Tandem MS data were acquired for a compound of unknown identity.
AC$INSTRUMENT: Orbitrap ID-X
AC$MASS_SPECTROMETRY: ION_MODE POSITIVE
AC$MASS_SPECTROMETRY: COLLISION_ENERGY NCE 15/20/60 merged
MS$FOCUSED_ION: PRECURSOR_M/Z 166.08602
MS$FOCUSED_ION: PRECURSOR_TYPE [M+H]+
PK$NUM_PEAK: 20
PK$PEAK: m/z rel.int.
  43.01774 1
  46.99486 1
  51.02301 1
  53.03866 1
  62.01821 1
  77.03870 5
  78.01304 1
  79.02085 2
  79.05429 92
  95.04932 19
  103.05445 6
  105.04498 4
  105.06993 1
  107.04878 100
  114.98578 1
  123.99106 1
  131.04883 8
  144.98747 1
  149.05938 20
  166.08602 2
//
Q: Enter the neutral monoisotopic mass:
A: 165.0790
Q: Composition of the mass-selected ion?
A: C9H12NO2+
Q: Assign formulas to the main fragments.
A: 149.05938 C9H9O2+; 131.04883 C9H7O+; 103.05445 C8H7+; 79.05429 C6H7+; 77.03870 C6H5+
Q: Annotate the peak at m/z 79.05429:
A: C6H7+
Q: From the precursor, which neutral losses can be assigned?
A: H3N (ammonia) to 149.05938
Q: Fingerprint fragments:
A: 77.03870 = phenyl
Q: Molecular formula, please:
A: C9H11NO2
Q: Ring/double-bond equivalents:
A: 5
Q: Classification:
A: Organic acids and derivatives > Carboxylic acids and derivatives
Q: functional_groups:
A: carboxylic acid, primary amine, benzene ring
Q: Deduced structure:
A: NC(CC(=O)O)c1ccccc1
Q: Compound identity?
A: (s)-3-amino-3-phenylpropionic acid
